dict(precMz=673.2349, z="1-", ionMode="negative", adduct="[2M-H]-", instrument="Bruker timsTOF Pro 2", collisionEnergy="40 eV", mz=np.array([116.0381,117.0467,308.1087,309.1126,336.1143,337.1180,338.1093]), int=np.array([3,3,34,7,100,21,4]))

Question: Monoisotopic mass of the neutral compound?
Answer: 337.1209
Question: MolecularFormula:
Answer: C14H19N5O3S
Question: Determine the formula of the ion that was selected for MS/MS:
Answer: C28H37N10O6S2-
Question: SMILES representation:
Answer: CC1CC(CNS(=O)(=O)c2cccc(-n3cnnn3)c2)CCO1
